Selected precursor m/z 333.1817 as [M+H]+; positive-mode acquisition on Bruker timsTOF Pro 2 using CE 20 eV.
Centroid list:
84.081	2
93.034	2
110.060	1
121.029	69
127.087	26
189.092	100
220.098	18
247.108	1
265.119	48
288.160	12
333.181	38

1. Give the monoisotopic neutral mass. 332.1736
2. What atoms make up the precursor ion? C18H25N2O4+
3. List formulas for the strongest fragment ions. 288.160 C17H22NO3+, 265.119 C13H17N2O4+, 220.098 C12H14NO3+, 189.092 C12H13O2+, 127.087 C6H11N2O+, 121.029 C7H5O2+
4. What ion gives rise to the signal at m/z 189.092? C12H13O2+
5. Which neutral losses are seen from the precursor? CH3NO (formamide (or NH3 + CO)) to 288.160; C5H8 (isoprene (C5H8)) to 265.119
6. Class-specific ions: 84.081 = tetrahydropyridinium (piperidine type)
7. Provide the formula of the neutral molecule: C18H24N2O4
8. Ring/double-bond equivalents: 8
9. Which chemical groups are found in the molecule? amide, alcohol, benzene ring, piperidine, prenyl
10. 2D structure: CC(C)=CCOc1cccc(C(=O)N2CCCC(O)(C(N)=O)C2)c1
